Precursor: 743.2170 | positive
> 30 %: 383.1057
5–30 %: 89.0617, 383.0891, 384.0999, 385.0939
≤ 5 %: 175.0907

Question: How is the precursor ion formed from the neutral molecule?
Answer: [2M+Na]+
Question: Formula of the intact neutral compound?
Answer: C18H20N2O4S
Question: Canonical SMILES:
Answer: CN(C)c1ccc(S(=O)(=O)Nc2ccc(C3CC3C(=O)O)cc2)cc1
Question: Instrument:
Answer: Bruker timsTOF Pro 2
Question: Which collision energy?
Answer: 20/40/60 eV combined
Question: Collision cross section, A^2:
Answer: 281.1
